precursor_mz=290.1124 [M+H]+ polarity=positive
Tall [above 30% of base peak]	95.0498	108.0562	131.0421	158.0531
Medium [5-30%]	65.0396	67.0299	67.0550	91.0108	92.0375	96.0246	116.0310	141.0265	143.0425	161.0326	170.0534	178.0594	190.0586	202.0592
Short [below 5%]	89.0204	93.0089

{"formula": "C12H14F3N3O2", "precursor_ion": "C12H15F3N3O2+", "smiles": "Cc1cc(C(F)(F)F)nc(NC2CCCC2C(=O)O)n1", "instrument": "Bruker timsTOF Pro 2", "collision_energy": "60 eV"}
